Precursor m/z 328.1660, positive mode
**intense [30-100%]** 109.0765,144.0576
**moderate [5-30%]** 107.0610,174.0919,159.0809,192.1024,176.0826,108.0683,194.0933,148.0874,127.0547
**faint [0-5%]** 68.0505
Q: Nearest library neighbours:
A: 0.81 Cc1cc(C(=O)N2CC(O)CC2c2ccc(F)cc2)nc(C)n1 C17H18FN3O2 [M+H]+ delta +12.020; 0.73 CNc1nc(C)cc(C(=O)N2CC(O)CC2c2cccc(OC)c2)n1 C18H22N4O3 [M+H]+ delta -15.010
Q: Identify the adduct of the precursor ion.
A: [M+H]+
Q: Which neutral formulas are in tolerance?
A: C18H21N3O3 (+1.3 ppm), C18H24ClF2N (+6.7 ppm), C13H27F2N3S2 (-8.3 ppm); 36 CHNOPSFCl formulas within 10 ppm
Q: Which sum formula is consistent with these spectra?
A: C18H21N3O3
Q: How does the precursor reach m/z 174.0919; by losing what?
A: C7H10N2O2
Q: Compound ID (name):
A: 1-(2,6-dimethylpyrimidine-4-carbonyl)-5-(3-methoxyphenyl)pyrrolidin-3-ol
Q: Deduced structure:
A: COc1cccc(C2CC(O)CN2C(=O)c2cc(C)nc(C)n2)c1
Q: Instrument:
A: Bruker timsTOF Pro 2
Q: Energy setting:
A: 40 eV
Q: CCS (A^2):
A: 174.8
